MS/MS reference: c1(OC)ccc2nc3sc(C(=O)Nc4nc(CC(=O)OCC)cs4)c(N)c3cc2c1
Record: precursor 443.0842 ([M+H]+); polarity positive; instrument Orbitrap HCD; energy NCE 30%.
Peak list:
mz | I(rel) (%)
:-: | :-:
113.016 | 6
138.996 | 4
159.022 | 3
187.053 | 55
213.032 | 25
231.058 | 59
257.037 | 100
443.082 | 2
